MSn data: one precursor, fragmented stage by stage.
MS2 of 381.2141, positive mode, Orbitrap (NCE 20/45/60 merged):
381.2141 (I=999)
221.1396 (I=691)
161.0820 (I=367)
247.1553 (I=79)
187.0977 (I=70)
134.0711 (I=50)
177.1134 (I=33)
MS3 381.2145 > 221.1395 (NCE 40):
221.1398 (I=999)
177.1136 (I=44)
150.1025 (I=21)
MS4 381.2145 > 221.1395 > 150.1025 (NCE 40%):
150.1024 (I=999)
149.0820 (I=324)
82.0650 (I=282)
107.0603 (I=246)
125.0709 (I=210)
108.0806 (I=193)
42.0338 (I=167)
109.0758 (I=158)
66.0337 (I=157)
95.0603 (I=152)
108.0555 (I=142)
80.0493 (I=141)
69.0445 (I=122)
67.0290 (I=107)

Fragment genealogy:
C19H25N8O+ -(C8H8N4)-> C11H17N4O+ -(C3H5NO)-> C8H12N3+
ADDUCT: [M+H]+
FORMULA: C19H24N8O
SMILES: Cc1cc(N2CCOCC2)nc(N2CCN(c3ccn4nccc4n3)CC2)n1
NAME: 4-[6-methyl-2-(4-{pyrazolo[1,5-a]pyrimidin-5-yl}piperazin-1-yl)pyrimidin-4-yl]morpholine
